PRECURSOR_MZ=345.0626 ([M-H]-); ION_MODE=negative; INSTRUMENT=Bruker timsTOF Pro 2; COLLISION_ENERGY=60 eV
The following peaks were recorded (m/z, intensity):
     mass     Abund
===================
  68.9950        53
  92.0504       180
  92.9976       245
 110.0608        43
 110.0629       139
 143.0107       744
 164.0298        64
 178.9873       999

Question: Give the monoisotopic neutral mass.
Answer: 346.0696
Question: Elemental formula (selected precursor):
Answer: C15H13ClF3N2O2-
Question: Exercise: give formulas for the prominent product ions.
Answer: 178.9873 C7H3ClF3-; 143.0107 C7H2F3-; 92.0504 C6H6N-
Question: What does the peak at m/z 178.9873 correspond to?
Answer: C7H3ClF3-
Question: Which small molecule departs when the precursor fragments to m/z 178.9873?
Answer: C8H10N2O2
Question: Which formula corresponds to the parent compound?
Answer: C15H14ClF3N2O2
Question: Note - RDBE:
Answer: 8
Question: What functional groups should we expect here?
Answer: amide, benzene ring, trifluoromethyl, aryl chloride
Question: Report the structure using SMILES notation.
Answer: o1nc(C)c(CCNC(=O)c2ccc(Cl)c(C(F)(F)F)c2)c1C
